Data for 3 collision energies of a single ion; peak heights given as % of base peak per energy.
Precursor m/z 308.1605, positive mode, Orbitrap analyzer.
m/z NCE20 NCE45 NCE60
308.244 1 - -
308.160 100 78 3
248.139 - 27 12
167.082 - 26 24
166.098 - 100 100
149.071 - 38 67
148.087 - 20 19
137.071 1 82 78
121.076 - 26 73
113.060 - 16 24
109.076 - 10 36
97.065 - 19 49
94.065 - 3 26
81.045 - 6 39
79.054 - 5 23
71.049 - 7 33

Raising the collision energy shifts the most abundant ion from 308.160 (C15H22N3O4+) to 166.098 (C8H12N3O+).
adduct: [M+H]+
formula: C15H21N3O4
smiles: O=C(O)CC1(NC(=O)C2CCc3cncn3C2)CCCOC1
